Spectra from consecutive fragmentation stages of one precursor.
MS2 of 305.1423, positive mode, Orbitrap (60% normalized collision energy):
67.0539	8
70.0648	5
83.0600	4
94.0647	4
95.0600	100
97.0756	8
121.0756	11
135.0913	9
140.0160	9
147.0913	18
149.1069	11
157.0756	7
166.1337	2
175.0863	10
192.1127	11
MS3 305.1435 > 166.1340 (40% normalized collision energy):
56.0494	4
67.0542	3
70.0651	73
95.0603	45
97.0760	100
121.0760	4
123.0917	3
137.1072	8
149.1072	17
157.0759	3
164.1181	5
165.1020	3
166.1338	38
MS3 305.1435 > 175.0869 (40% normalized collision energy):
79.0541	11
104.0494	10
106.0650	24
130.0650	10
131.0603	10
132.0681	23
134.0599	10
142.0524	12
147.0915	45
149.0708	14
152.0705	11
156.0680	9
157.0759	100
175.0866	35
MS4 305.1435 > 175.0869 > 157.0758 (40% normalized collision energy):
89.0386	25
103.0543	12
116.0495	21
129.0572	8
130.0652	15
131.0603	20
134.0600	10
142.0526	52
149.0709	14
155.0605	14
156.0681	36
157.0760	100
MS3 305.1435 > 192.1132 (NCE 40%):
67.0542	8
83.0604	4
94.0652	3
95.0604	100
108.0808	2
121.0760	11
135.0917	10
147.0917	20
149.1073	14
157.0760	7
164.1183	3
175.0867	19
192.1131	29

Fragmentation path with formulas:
C15H21N4OS+ -(C6H5NOS)-> C9H16N3+
C15H21N4OS+ -(C5H10N2S)-> C10H11N2O+ -(H2O)-> C10H9N2+
C15H21N4OS+ -(C5H7NS)-> C10H14N3O+
ADDUCT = [M+H]+
FORMULA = C15H20N4OS
SMILES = Cc1cscc1NC(=O)N1CCCC(c2ccn(C)n2)C1
